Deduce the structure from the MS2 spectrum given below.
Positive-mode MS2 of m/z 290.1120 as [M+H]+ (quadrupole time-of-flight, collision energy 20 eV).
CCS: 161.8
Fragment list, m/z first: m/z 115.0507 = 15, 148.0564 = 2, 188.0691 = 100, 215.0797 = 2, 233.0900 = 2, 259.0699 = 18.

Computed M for [M+H]+: 290.1120 - 1.0073 = 289.1047
Candidate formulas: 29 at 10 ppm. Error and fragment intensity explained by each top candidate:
C9H15F4N3O3 -0.8 ppm, 100%
C8H16N7O3P -1.7 ppm, 100%
C9H16ClN7O2 -2.3 ppm, 100%
C12H14F3N3O2 +3.2 ppm, 100%
C10H11N9O2 +4.0 ppm, 100%
Both C12H14F3N3O2 and C10H11N9O2 account for the product ions equally. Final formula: C12H14F3N3O2 (+3.2 ppm, RDBE 6).
Main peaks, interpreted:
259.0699 C11H10F3N2O2+, loss of methylamine (CH5N)
188.0691 C9H9F3N+, loss of C3H6N2O2
115.0507 C4H7N2O2+, loss of C8H8F3N
Cleavage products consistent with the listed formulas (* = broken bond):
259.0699 *C(=O)NC(=O)CNc1ccccc1CC(F)(F)F
188.0691 *CNc1ccccc1CC(F)(F)F
115.0507 *CC(=O)NC(=O)NC
Verdict: O=C(CNc1ccccc1CC(F)(F)F)NC(=O)NC (formula C12H14F3N3O2).
